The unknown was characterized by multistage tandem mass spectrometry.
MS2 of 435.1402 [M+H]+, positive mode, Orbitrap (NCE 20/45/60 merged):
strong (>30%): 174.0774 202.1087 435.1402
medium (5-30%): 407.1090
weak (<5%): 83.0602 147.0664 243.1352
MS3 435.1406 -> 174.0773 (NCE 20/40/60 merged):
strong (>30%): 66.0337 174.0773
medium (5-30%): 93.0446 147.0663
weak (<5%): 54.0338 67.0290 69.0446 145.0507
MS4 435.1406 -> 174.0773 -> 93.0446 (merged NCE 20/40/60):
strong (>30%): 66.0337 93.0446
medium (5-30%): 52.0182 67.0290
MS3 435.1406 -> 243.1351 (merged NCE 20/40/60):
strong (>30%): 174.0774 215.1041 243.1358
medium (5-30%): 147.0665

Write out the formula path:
C19H21F2N6O2S+ -(C11H13F2NO2S)-> C8H8N5+
C19H21F2N6O2S+ -(C7H6F2O2S)-> C12H15N6+
Q: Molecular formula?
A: C19H20F2N6O2S
Q: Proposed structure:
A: CN(C1CN(c2ccc3nnc(C4CCC4)n3n2)C1)S(=O)(=O)c1cc(F)cc(F)c1
